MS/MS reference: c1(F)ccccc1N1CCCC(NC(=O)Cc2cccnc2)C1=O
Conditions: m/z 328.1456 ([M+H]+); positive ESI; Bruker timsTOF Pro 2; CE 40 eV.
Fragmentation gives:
strong (>30%): 120.0449 164.0877
medium (5-30%): 70.0653 92.0497 191.0987 192.0885
weak (<5%): 122.0405 124.0559 209.1093
CCS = 176.5
